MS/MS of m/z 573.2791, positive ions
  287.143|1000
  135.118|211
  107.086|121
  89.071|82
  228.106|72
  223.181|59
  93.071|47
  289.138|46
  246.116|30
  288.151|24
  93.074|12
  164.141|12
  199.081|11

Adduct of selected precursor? [2M+H]+. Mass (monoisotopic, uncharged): 286.1351. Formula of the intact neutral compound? C13H22N2O3S. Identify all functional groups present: amide; sulfonamide. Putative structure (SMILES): CNC(=O)CN1C2CC3CCC2(CS1(=O)=O)C3(C)C. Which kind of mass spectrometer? Bruker timsTOF Pro 2. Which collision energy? stepped 20/40/60 eV. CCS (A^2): 235.3.
